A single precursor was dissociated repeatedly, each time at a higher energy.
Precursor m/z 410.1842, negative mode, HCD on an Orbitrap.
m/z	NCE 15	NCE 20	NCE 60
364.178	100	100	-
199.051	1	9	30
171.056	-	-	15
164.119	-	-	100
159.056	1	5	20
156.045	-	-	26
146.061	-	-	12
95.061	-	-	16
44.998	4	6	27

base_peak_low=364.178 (C20H22N5O2-); base_peak_high=164.119 (C9H14N3-)
ADDUCT	[M+HCOO]-
FORMULA	C20H23N5O2
SMILES	Cc1cc(C2CCCN(C(=O)Cn3cc(C(N)=O)c4ccccc43)C2)n[nH]1
